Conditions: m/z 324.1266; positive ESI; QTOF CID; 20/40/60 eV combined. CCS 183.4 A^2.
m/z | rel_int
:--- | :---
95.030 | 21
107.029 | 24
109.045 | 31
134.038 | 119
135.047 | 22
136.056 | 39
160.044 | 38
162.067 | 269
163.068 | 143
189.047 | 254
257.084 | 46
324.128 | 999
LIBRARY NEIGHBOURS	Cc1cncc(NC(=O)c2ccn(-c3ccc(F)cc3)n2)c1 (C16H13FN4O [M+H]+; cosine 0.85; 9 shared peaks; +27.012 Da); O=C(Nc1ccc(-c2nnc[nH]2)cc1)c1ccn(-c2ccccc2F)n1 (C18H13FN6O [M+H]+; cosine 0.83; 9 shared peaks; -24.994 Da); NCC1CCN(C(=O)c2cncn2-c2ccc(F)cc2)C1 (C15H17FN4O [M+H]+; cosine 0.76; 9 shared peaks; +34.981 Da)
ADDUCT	[M+H]+
NEUTRAL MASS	323.1182
CANDIDATE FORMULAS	C14H15F2N5O2 (-0.2 ppm), C10H20F3NO7 (+0.4 ppm), C15H19FN3O2P (-1.8 ppm), C17H14FN5O (+3.4 ppm), C11H21F4NO3S (+4.6 ppm); 44 CHNOPSFCl formulas within 10 ppm
FORMULA	C17H14FN5O
PRECURSOR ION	C17H15FN5O+
FRAGMENTS	189.047 C10H6FN2O+, 163.068 C9H8FN2+, 162.067 C8H8N3O+
DIAGNOSTIC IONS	109.045 = fluorobenzyl
SMILES	O=C(Nc1cnc(C2CC2)nc1)c1ccn(-c2cccc(F)c2)n1
NAME	N-(2-cyclopropylpyrimidin-5-yl)-1-(3-fluorophenyl)-1H-pyrazole-3-carboxamide
